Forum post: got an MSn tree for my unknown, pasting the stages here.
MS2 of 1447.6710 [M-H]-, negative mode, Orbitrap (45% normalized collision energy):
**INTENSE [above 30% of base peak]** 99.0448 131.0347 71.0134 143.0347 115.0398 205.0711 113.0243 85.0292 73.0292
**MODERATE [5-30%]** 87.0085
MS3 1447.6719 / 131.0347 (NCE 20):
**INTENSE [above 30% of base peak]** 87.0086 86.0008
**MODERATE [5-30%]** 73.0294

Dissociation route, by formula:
C69H107O32-, minus C64H100O28 gives C5H7O4-
1. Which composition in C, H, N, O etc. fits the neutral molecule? C69H108O32
2. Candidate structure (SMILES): C1(OC(=O)C(C)=CC)C(OC(=O)C(C)=CC)C23C(O)CC4(C)C5(C)CCC6C(C)(C)C(OC7OC(C(=O)O)C(O)C(OC8OC(CO)C(O)C(O)C8OC8OC(C)C(O)C(O)C8OC8OCC(O)C(O)C8O)C7OC7OC(CO)C(O)C(O)C7O)CCC6(C)C5CCC4(OC2O)C3CC1(C)C
